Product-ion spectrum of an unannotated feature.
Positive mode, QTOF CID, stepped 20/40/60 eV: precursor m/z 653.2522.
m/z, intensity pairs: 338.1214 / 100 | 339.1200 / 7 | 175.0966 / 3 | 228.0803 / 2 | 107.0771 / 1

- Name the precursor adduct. [2M+Na]+
- Formula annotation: C13H16F3N5O
- Connectivity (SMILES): Cc1cc(C(=O)NC(c2c(C)nn(C)c2C)C(F)(F)F)[nH]n1
- Any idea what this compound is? 3-methyl-N-[2,2,2-trifluoro-1-(1,3,5-trimethyl-1H-pyrazol-4-yl)ethyl]-1H-pyrazole-5-carboxamide
